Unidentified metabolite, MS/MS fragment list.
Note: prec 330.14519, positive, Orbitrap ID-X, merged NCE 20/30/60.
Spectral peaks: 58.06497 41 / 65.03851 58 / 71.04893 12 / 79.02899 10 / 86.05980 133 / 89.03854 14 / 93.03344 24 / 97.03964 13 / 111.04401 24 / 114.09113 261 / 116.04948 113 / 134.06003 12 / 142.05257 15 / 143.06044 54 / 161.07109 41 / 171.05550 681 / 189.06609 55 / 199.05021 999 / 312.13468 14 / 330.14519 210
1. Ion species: [M+H]+
2. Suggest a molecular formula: C17H19N3O4
3. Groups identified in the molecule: amide, alcohol, benzene ring, morpholine
4. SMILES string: O=C(c1cccc(Oc2cnccn2)c1)N1CCOCC1CCO
